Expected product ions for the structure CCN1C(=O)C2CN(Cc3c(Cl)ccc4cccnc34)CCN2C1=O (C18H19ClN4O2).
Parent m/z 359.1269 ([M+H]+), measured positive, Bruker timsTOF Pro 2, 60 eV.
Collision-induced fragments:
114.047 5
140.050 8 C10H6N+
141.058 100 C10H7N+
176.027 47 C10H7ClN+
Ion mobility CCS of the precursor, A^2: 182.4
